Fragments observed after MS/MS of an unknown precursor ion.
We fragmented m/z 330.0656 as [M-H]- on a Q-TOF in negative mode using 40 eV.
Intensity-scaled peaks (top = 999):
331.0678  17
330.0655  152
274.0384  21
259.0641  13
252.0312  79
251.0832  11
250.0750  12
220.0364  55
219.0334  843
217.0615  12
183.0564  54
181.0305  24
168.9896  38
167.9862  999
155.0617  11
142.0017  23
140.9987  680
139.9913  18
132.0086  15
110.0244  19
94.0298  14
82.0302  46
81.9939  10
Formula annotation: C16H14ClN3O3
Top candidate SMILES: n1ccc(Oc2ccc(NC(=O)C3CCC(=O)N3)cc2Cl)cc1
